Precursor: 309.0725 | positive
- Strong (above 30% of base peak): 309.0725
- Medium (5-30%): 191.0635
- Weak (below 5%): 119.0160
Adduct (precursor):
[M+H]+
What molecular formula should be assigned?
C14H16N2O2S2
Compound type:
Amines
Structure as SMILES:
CN(c1nc(-c2ccccc2)cs1)C1CCS(=O)(=O)C1
MS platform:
Orbitrap ID-X
CE:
20% (normalized)
